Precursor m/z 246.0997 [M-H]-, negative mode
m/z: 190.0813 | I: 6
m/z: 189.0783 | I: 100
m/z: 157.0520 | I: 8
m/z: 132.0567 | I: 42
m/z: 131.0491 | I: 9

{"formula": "C11H13N5O2", "fragments": "189.0783 C9H9N4O-, 157.0520 C8H5N4-, 132.0567 C7H6N3-", "rdbe": "8", "name": "1,3-dimethyl-1-{3-methyl-1H-pyrazolo[3,4-b]pyridine-5-carbonyl}urea", "smiles": "CNC(=O)N(C)C(=O)c1cnc2[nH]nc(C)c2c1", "instrument": "Bruker timsTOF Pro 2", "collision_energy": "20/40/60 eV combined", "ccs": "158.3"}
